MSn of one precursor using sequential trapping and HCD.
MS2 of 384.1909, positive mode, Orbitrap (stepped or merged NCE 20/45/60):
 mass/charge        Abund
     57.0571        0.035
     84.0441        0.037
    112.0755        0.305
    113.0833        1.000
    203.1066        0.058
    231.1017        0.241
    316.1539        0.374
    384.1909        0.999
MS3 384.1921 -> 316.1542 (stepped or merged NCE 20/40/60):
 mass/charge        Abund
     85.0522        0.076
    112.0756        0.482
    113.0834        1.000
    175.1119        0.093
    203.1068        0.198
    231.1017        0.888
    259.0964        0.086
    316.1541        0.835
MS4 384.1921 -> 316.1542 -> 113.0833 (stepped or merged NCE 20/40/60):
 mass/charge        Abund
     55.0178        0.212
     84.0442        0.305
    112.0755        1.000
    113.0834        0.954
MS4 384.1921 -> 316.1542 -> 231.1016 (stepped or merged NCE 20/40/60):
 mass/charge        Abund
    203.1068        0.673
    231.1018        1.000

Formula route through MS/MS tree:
C21H26N3O4+ -(C3H4N2)-> C18H22NO4+ -(C12H11O3)-> C6H11NO+
C21H26N3O4+ -(C3H4N2)-> C18H22NO4+ -(C4H7NO)-> C14H15O3+
- Which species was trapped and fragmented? [M+H]+
- Which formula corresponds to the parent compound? C21H25N3O4
- SMILES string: CCCc1cc(=O)oc2cc(OC(C)C(=O)NCCCn3ccnc3)ccc12
